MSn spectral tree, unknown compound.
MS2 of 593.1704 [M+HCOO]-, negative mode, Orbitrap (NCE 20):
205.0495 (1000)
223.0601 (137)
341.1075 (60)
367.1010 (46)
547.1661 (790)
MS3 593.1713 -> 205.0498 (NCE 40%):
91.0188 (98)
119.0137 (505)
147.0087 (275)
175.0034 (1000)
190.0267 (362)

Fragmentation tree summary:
C24H33O17- -(C13H24O13)-> C11H9O4-
Elemental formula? C23H32O15. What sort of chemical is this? Cinnamic acids and derivatives / Hydroxycinnamic acids and derivatives. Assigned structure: C(=CC(=O)OC1C(O)C(CO)OC1(CO)OC1OC(CO)C(O)C(O)C1O)c1cc(OC)c(O)c(OC)c1. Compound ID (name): Sibiricose A6.
